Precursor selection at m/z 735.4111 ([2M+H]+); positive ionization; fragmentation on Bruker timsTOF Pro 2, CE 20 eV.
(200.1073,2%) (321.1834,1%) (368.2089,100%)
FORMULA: C20H25N5O2
PRECURSOR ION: C40H51N10O4+
FRAGMENTS: 368.2089 C20H26N5O2+
GROUPS: amide, benzene ring, indole, morpholine
NAME: 6-tert-butyl-2-{2-[(1H-1,2,3-triazol-1-yl)methyl]morpholine-4-carbonyl}-1H-indole
SMILES: c1c(C(C)(C)C)ccc2cc(C(=O)N3CCOC(Cn4ccnn4)C3)[nH]c12
